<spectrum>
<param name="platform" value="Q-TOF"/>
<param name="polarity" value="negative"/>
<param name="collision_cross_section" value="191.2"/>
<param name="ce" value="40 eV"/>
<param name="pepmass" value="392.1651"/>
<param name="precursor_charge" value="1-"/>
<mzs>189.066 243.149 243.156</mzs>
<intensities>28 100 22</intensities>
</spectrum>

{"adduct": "[M+HCOO]-", "formula": "C18H25N3O2S", "fragments": "243.149 C15H19N2O-, 189.066 C10H9N2O2-", "smiles": "NC(=O)NC(Cc1ccccc1)C(=O)N1CCSC2CCCCC21"}
